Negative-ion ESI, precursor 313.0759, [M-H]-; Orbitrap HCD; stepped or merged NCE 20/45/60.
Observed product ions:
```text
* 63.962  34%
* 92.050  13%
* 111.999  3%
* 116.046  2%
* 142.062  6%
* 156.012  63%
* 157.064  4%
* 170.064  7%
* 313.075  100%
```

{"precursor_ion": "C15H13N4O2S-", "formula": "C15H14N4O2S", "rdbe": "11", "class": "Pyrazoles", "smiles": "O=S(=O)(Nc1ccnn1-c1ccccc1)c1ccc(N)cc1", "name": "sulfaphenazole"}
